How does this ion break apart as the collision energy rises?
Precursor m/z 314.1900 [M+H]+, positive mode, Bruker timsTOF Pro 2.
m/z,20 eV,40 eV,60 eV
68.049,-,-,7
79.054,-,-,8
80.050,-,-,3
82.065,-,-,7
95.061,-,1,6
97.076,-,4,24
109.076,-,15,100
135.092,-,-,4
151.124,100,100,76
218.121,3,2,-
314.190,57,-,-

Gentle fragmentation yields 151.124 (C9H15N2+) as the main ion, while stronger fragmentation makes 109.076 (C6H9N2+) the main ion.
formula	C15H27N3O2S
smiles	Cc1cc(C)n(CC(C)CNC2CCCC2S(C)(=O)=O)n1
